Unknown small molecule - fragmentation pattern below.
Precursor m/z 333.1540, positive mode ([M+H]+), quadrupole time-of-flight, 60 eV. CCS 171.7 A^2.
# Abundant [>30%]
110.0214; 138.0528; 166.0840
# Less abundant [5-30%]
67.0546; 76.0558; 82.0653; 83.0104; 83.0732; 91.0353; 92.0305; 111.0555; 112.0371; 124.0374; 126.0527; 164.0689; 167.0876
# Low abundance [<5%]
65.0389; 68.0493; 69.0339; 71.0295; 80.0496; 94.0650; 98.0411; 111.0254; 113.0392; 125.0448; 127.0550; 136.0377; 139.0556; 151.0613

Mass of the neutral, [M+H]+ basis: 333.1540 - 1.0073 = 332.1467 Da
Candidate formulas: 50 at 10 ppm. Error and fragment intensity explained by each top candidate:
C14H19F3N4O2 +2.1 ppm, 100%
C12H24N6OS2 +4.3 ppm, 96%
C14H22F2N4OS -4.6 ppm, 100%
C17H18F2N4O +5.6 ppm, 100%
Same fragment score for C14H19F3N4O2 and C17H18F2N4O; reported formula C14H19F3N4O2 (error +2.1 ppm, RDBE 6).
Peak-by-peak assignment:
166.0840 C7H11F3N+, loss of C7H9N3O2
138.0528 C5H7F3N+, loss of C9H13N3O2
126.0527 C4H7F3N+, loss of C10H13N3O2
112.0371 C3H5F3N+, loss of C11H15N3O2
110.0214 C3H3F3N+, loss of C11H17N3O2
Structure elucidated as O=C(NCc1nnc(C2CC2)o1)C1CCCN(CC(F)(F)F)C1; its formula is C14H19F3N4O2.
